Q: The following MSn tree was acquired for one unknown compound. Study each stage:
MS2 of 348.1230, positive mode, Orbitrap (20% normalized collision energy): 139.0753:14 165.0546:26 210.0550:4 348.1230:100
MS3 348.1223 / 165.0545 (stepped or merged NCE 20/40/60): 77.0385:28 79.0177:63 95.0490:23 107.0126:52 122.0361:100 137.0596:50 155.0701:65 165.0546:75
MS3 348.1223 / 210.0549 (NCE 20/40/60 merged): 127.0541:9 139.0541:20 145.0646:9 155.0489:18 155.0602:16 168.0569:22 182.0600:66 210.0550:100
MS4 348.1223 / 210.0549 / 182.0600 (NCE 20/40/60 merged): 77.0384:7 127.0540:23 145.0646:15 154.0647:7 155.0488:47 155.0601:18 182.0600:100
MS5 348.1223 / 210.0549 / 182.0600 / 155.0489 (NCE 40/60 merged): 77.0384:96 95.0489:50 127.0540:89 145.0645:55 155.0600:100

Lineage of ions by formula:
C21H18NO4+, minus C12H9NO gives C9H9O3+
C21H18NO4+, minus C8H10O2 gives C13H8NO2+, minus CO gives C12H8NO+, minus CHN gives C11H7O+
Adduct: [M+H]+
Formula: C21H17NO4
Smiles: COc1cc(OC)cc(C(=O)Nc2ccc3c(c2)oc2ccccc23)c1
